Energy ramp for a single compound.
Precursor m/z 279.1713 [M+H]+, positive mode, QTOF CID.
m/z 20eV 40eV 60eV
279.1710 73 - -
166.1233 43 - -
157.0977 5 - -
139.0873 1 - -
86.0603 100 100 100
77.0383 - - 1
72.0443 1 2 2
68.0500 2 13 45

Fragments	166.1233 C10H16NO+, 86.0603 C4H8NO+, 68.0500 C4H6N+
Formula	C15H22N2O3
Smiles	C(CNC(=O)C1CC(O)CN1)Oc1c(C)cccc1C
Name	N-[2-(2,6-dimethylphenoxy)ethyl]-4-hydroxypyrrolidine-2-carboxamide
